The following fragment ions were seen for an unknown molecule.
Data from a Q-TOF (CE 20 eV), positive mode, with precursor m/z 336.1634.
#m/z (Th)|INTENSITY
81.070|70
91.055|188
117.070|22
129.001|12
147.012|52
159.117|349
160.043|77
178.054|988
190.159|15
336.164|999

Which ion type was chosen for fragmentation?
[M+H]+
Precursor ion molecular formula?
C18H26NO3S+
Loss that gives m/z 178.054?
C12H14
Composition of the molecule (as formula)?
C18H25NO3S
Equivalents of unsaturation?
7
Chemical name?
N-methyl-1,1-dioxo-N-(4-phenylcyclohexyl)-1lambda6-thiolane-3-carboxamide
Compound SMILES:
CN(C(=O)C1CCS(=O)(=O)C1)C1CCC(c2ccccc2)CC1
